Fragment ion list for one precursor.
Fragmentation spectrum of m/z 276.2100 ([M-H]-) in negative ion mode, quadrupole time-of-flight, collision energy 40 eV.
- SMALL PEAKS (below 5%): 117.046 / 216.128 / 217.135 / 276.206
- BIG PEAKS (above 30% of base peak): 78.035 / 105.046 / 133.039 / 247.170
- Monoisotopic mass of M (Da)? 277.2154
- What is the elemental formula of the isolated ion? C16H26N3O-
- Give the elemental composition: C16H27N3O
- Rings/DBs: 5
- Canonical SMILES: CCC(NC(=O)C(CC(C)(C)C)NC)c1ccncc1
- Name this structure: 4,4-dimethyl-2-(methylamino)-N-[1-(pyridin-4-yl)propyl]pentanamide
